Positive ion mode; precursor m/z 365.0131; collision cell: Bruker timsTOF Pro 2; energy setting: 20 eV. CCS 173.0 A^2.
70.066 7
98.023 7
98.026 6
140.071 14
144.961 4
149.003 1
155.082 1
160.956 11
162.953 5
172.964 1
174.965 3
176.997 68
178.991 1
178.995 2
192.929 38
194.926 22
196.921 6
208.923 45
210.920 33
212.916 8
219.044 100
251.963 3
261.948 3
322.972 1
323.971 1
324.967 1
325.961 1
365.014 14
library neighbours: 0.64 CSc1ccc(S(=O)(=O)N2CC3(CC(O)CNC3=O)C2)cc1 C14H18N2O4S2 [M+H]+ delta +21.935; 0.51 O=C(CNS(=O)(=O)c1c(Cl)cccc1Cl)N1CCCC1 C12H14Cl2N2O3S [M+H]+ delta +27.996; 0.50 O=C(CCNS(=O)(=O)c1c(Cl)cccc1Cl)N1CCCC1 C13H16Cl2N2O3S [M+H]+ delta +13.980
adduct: [M+H]+
formula: C13H14Cl2N2O4S
precursor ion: C13H15Cl2N2O4S+
smiles: CC(C)N1C(=O)CC(NS(=O)(=O)c2c(Cl)cccc2Cl)C1=O
